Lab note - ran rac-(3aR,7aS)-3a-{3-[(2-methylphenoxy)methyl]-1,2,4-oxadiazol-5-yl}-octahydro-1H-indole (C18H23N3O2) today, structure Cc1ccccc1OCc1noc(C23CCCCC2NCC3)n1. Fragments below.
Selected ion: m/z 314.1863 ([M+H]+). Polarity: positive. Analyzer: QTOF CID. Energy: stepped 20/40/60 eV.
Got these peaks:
314.187	71	C18H24N3O2+
207.138	3
206.130	2	C11H16N3O+
181.135	4	C10H17N2O+
167.119	4	C9H15N2O+
163.087	28	C9H11N2O+
152.108	4
146.061	13	C9H8NO+
124.113	100	C8H14N+
122.097	6	C8H12N+
121.066	6	C8H9O+
95.086	11	C7H11+
94.066	3	C6H8N+
93.070	4	C7H9+
91.055	28	C7H7+
82.066	4	C5H8N+
81.071	3	C6H9+
79.055	3	C6H7+
77.040	3	C6H5+
Collision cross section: 169.8
